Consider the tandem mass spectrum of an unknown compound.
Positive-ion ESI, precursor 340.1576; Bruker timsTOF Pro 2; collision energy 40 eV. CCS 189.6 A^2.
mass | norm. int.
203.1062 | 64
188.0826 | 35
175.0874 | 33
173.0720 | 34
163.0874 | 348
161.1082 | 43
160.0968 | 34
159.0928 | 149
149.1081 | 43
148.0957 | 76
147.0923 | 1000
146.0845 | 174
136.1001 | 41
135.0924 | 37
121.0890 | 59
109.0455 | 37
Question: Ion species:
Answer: [M+H]+
Question: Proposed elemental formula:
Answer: C18H18FN5O
Question: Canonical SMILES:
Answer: Cc1cc(C)c(NC(=O)c2cn(Cc3cccc(F)c3)nn2)c(C)n1
